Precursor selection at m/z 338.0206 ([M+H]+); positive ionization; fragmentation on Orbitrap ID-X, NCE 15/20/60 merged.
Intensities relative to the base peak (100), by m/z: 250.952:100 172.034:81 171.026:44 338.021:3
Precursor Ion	C15H17BrNOS+
Formula	C15H16BrNOS
Rdbe	8
Groups	tertiary amine, benzene ring, morpholine, thiophene, aryl bromide
Smiles	Brc1cc(-c2ccccc2)c(CN2CCOCC2)s1
